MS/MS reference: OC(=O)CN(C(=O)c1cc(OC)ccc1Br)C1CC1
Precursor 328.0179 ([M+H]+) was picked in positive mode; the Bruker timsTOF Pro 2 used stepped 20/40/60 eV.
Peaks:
77.038:3[C6H5+] 78.047:6[C6H6+] 154.950:9[C6H4Br+] 169.937:23[C6H3BrO+] 184.961:28[C7H6BrO+] 212.955:100[C8H6BrO2+]
